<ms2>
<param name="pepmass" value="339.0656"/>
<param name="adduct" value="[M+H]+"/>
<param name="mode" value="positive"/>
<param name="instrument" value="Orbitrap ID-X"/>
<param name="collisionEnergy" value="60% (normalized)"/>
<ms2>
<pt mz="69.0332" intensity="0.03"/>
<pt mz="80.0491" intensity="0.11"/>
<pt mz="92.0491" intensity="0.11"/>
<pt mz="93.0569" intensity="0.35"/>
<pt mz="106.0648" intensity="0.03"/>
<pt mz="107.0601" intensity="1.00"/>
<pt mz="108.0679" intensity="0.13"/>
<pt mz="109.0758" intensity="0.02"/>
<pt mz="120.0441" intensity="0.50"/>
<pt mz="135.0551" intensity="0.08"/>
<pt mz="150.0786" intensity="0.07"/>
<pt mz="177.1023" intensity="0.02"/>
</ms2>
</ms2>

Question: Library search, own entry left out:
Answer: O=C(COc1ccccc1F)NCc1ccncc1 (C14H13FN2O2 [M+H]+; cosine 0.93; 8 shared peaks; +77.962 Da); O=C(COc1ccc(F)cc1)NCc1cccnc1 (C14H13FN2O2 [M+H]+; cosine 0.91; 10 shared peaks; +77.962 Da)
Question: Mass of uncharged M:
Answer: 338.0589
Question: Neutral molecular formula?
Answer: C16H16Cl2N2O2
Question: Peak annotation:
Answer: 120.0441 C7H6NO+; 107.0601 C6H7N2+; 93.0569 C6H7N+
Question: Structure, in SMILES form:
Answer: O=C(CCCOc1ccc(Cl)cc1Cl)NCc1ccncc1
